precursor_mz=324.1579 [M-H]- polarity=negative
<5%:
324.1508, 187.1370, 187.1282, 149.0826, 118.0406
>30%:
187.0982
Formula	C16H19N7O
Smiles	CCn1cc(NC(=O)N2CCN(c3ccc(C#N)cn3)CC2)cn1
Instrument	Orbitrap ID-X
Collision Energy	NCE 20
